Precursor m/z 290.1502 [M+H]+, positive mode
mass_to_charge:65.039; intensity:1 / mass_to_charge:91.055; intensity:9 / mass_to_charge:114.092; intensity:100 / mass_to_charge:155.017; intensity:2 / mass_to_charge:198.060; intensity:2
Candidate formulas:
C15H19N3O3 (+1.0 ppm), C12H23ClF3NO (+3.1 ppm), C13H16FN7 (-7.6 ppm), C15H19F4N (-8.4 ppm); 19 CHNOPSFCl formulas within 10 ppm
Assigned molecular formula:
C15H19N3O3
What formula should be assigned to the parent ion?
C15H20N3O3+
Structural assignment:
COc1cccc(-c2noc(CN3CCOCC3C)n2)c1
What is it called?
4-{[3-(3-methoxyphenyl)-1,2,4-oxadiazol-5-yl]methyl}-3-methylmorpholine
Which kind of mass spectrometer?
Bruker timsTOF Pro 2
Which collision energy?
stepped 20/40/60 eV
Collision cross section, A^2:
173.3
